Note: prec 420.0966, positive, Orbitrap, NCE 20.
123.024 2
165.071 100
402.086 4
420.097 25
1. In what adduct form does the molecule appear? [M+H]+
2. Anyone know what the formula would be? C21H23BrFNO2
3. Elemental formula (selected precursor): C21H24BrFNO2+
4. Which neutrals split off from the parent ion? H2O (water) to 402.086
5. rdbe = 10
6. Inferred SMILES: O=C(CCCN1CCC(O)(c2ccc(Br)cc2)CC1)c1ccc(F)cc1
7. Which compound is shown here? bromperidol
